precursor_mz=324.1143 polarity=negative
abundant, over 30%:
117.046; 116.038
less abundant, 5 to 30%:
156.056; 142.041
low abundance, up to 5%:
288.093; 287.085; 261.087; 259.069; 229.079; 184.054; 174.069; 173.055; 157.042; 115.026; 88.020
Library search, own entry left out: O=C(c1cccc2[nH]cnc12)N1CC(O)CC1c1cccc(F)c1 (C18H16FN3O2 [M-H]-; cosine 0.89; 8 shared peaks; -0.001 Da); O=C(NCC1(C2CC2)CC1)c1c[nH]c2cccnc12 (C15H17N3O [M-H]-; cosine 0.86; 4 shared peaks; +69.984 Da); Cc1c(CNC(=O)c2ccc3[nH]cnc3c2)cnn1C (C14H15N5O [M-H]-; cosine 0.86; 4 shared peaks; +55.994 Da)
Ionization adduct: [M-H]-
Formula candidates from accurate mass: C13H19N5O3S (+2.2 ppm), C18H16FN3O2 (-3.3 ppm), C14H12FN9 (+4.9 ppm); 46 CHNOPSFCl formulas within 10 ppm
Identify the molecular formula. C18H16FN3O2
Any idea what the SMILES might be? O=C(c1cccc2[nH]cnc12)N1CC(O)CC1c1ccc(F)cc1
Instrument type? Bruker timsTOF Pro 2
Energy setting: 60 eV
CCS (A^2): 180.9
